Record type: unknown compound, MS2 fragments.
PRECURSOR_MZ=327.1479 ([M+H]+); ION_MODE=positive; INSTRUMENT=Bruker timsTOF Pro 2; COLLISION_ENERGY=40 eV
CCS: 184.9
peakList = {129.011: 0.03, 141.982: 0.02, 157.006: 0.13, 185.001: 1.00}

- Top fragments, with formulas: 185.001 C8H6ClO3+, 157.006 C7H6ClO2+, 129.011 C6H6ClO+
- Precursor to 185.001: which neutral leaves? C8H18N2
- What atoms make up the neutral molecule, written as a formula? C16H23ClN2O3
- Rings/DBs: 6
- Which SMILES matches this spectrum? COc1cc(C(=O)N2CCCNCC2)cc(Cl)c1OC(C)C
- Name: 1-[3-chloro-5-methoxy-4-(propan-2-yloxy)benzoyl]-1,4-diazepane
